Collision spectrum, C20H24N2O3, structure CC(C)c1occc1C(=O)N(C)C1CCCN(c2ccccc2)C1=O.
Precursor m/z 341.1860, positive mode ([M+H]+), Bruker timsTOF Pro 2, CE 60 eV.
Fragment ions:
strong (>30%): 137.0602 79.0549 81.0707 94.0419
medium (5-30%): 122.0366 109.0654 91.0551 109.0289 77.0392 81.0344 119.0498 146.0965
weak (<5%): 66.0470 107.0496 65.0395 104.0499 135.0446
